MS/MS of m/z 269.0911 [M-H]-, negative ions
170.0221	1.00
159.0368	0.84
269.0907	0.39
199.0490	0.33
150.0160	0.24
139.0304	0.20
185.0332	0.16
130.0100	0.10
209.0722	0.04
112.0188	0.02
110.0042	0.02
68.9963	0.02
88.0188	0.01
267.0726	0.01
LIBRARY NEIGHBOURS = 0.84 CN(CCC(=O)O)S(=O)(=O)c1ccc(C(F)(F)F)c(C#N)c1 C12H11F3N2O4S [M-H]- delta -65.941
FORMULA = C13H13F3N2O
FRAGMENTS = 209.0722 C13H9N2O-, 199.0490 C9H6F3N2-, 185.0332 C8H4F3N2-, 170.0221 C8H3F3N-, 159.0368 C9H4FN2-, 150.0160 C8H2F2N-, 139.0304 C9H3N2-, 130.0100 C8HFN-
SMILES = N#Cc1ccc(C(F)(F)F)c(NCC(O)C2CC2)c1
INSTRUMENT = Bruker timsTOF Pro 2
COLLISION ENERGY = 20/40/60 eV combined
CCS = 154.7
